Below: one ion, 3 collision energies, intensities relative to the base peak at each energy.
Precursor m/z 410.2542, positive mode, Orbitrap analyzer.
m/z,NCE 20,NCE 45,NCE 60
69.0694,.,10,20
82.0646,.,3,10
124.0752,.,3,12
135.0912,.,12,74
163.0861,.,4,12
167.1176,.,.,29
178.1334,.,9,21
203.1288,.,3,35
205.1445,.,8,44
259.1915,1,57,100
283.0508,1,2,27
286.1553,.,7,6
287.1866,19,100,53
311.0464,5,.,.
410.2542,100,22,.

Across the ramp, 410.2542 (C23H32N5O2+) is the base peak at the low end and 259.1915 (C15H23N4+) at the high end.
{"adduct": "[M+H]+", "formula": "C23H31N5O2", "smiles": "COc1ccccc1NC(=O)C1CCN(c2cnc(N3CCCCCC3)nc2)CC1", "name": "1-[2-(AZEPAN-1-YL)PYRIMIDIN-5-YL]-N-(2-METHOXYPHENYL)PIPERIDINE-4-CARBOXAMIDE"}
